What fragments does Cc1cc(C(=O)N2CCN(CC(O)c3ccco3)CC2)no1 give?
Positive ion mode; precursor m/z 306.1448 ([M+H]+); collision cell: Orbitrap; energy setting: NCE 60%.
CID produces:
128.0341 (100), 179.0817 (40, C9H11N2O2+), 80.0493 (31, C5H6N+), 162.0550 (27, C9H8NO2+), 106.0650 (20, C7H8N+), 79.0540 (19, C6H7+), 68.0493 (18, C4H6N+), 153.0658 (17, C7H9N2O2+), 109.0395 (17, C5H5N2O+), 136.0757 (17, C8H10NO+), 43.0178 (17, C2H3O+), 95.0490 (16, C6H7O+), 97.0759 (15, C5H9N2+), 135.0678 (15, C8H9NO+), 96.0443 (14, C5H6NO+), 82.0649 (14, C5H8N+)
